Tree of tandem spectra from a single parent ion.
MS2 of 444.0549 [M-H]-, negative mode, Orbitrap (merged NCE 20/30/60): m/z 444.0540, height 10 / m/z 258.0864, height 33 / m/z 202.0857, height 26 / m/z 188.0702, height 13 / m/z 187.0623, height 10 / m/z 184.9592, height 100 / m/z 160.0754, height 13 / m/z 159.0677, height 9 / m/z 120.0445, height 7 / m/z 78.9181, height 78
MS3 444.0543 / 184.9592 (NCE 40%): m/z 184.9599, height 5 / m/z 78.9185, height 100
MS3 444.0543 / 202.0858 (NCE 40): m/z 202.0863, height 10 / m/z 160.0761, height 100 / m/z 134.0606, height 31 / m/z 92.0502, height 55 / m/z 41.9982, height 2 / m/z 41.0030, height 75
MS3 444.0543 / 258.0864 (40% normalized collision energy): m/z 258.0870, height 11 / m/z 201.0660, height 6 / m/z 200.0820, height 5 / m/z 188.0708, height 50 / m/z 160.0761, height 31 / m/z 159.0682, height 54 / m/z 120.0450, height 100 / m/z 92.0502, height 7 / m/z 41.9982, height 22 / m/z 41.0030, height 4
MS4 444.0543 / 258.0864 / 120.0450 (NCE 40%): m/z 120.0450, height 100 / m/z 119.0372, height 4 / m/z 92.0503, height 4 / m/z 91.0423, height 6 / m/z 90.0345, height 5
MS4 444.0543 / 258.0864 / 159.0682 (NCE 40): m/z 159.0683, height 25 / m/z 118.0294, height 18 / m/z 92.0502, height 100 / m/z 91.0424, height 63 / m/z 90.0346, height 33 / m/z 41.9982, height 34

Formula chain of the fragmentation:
C20H19BrN3O4-, minus C7H7BrO gives C13H12N3O3-, minus C6H6N2O2 gives C7H6NO-
C20H19BrN3O4-, minus C7H7BrO gives C13H12N3O3-, minus C3H3N2O2 gives C10H9NO-
formula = C20H20BrN3O4
name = N-[4-({2-[(4-bromo-2-methylphenoxy)acetyl]hydrazino}carbonyl)phenyl]cyclopropanecarboxamide
smiles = c1cc(OCC(=O)NNC(=O)c2ccc(NC(=O)C3CC3)cc2)c(C)cc1Br
